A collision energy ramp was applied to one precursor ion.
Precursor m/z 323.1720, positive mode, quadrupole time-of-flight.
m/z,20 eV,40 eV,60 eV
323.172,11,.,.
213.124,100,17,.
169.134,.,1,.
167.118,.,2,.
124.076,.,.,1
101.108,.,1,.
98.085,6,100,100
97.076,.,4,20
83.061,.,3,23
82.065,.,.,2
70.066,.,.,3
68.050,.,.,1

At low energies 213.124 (C10H17N2O3+) dominates the spectrum; 98.085 (C5H10N2+) does so at high energies.
{"adduct": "[M+H]+", "fragments": "213.124 C10H17N2O3+, 98.085 C5H10N2+, 97.076 C5H9N2+, 83.061 C4H7N2+", "formula": "C15H22N4O4", "smiles": "O=C(O)C1(N2CCN(Cc3nc(C4CC4)no3)CC2)CCOC1"}
